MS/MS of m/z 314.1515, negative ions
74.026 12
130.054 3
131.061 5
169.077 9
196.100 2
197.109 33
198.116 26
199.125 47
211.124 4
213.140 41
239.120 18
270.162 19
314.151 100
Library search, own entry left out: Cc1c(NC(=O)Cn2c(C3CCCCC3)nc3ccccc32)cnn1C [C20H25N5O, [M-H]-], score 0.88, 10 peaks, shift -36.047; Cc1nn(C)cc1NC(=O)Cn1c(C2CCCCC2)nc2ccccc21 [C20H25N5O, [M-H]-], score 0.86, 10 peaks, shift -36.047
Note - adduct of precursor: [M-H]-
Possible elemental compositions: C10H21N9OS (-0.6 ppm), C17H21N3O3 (+1.5 ppm), C9H26ClN7OS (-6.4 ppm), C11H26ClN3O5 (+8.5 ppm); 34 CHNOPSFCl formulas within 10 ppm
Formula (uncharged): C17H21N3O3
What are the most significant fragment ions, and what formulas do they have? 270.162 C16H20N3O-, 239.120 C15H15N2O-, 213.140 C14H17N2-, 199.125 C13H15N2-, 198.116 C13H14N2-, 197.109 C13H13N2-, 169.077 C11H9N2-, 74.026 C2H4NO2-
Top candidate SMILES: O=C(O)CNC(=O)Cn1c(C2CCCCC2)nc2ccccc21
Instrument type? Bruker timsTOF Pro 2
Which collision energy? 20/40/60 eV combined
Collision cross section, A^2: 183.1
